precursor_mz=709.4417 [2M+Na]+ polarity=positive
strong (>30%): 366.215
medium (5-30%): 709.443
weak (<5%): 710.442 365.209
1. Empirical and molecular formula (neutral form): C20H29N3O2
2. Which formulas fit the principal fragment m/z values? 366.215 C20H29N3NaO2+
3. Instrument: Bruker timsTOF Pro 2
4. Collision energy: 20 eV
5. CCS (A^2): 274.7
